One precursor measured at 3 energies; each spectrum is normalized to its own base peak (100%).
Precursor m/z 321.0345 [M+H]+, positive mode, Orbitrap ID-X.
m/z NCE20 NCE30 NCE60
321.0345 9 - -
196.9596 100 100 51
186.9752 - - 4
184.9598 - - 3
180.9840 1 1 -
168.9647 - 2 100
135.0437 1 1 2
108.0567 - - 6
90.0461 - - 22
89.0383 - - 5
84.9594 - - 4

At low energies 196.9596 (C8H6BrO+) dominates the spectrum; 168.9647 (C7H6Br+) does so at high energies.
{"fragments": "196.9596 C8H6BrO+; 168.9647 C7H6Br+; 90.0461 C7H6+", "formula": "C13H13BrN4O", "smiles": "Cc1c(Br)cccc1C(=O)N1CC(n2nccn2)C1"}
